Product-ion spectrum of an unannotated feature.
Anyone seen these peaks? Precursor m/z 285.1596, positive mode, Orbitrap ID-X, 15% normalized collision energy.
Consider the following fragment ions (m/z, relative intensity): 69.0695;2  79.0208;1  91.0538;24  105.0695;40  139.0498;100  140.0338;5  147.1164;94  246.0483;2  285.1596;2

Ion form [M+H]+; neutral M computed as 285.1596 - 1.0073 = 284.1523.
With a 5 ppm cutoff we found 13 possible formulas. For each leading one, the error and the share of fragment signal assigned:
C17H20N2O2 -0.5 ppm, 97%
C9H22ClFN6O -1.6 ppm, 73%
C12H21ClN6 +2.5 ppm, 60%
C14H21FN2O3 -4.6 ppm, 99%
C10H17FN8O +4.9 ppm, 60%
Parsimony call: C17H20N2O2 (-0.5 ppm, RDBE 9) beats C14H21FN2O3, which covers the fragments equally but needs more heteroatom kinds.
Observed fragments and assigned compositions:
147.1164 C11H15+, loss of C6H6N2O2
139.0498 C6H7N2O2+, loss of C11H14
91.0538 C7H7+, loss of C10H14N2O2; benzyl/tropylium
Fragmentation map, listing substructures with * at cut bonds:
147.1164 *C(c1ccccc1)C(C)(C)C
139.0498 *NC(=O)c1cccc(=O)[nH]1
91.0538 *C(*)c1ccccc1
Confirmed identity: N-(2,2-dimethyl-1-phenylpropyl)-6-oxo-1,6-dihydropyridine-2-carboxamide, C17H20N2O2, CC(C)(C)C(NC(=O)c1cccc(=O)[nH]1)c1ccccc1
